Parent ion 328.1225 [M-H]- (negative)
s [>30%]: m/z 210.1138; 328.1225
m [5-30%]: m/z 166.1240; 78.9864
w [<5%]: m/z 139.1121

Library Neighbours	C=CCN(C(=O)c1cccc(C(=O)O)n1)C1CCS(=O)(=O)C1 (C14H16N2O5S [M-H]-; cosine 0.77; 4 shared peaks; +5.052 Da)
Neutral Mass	329.1297
Formula	C15H23NO5S
Rdbe	5
Smiles	C=CCN(C(=O)C1CCC(C(=O)O)CC1)C1CCS(=O)(=O)C1
Instrument	Bruker timsTOF Pro 2
Collision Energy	stepped 20/40/60 eV
Ccs	171.9
